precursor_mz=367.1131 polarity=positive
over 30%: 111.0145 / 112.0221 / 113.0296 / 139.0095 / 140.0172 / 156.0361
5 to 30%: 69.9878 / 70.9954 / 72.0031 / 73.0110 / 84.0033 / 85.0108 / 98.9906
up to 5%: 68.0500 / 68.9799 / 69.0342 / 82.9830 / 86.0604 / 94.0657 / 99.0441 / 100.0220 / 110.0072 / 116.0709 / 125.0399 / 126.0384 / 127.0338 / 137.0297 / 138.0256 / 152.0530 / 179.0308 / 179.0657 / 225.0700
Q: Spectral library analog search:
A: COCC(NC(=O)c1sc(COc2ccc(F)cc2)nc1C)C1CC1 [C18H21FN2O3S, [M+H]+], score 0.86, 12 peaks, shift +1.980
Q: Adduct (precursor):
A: [M+H]+
Q: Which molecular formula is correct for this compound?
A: C17H19FN2O4S
Q: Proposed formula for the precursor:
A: C17H20FN2O4S+
Q: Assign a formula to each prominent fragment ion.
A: 113.0296 C5H7NS+; 112.0221 C5H6NS+; 100.0220 C4H6NS+; 86.0604 C4H8NO+
Q: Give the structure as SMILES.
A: Cc1nc(COc2ccc(F)cc2)sc1C(=O)NC1(CO)CCOC1
Q: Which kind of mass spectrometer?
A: Bruker timsTOF Pro 2
Q: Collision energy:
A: 60 eV
Q: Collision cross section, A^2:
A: 192.9
